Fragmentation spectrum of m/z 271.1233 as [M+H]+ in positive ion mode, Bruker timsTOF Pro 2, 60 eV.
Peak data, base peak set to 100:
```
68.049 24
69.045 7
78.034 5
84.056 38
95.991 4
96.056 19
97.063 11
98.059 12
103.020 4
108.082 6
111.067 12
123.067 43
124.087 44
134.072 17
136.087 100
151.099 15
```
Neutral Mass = 270.1150
Formula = C11H18N4O2S
Rdbe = 5
Groups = sulfonamide
Name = 1-methyl-N-{2-methyl-5H,6H,7H,8H-[1,2,4]triazolo[1,5-a]pyridin-8-yl}cyclopropane-1-sulfonamide
Smiles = Cc1nc2n(n1)CCCC2NS(=O)(=O)C1(C)CC1
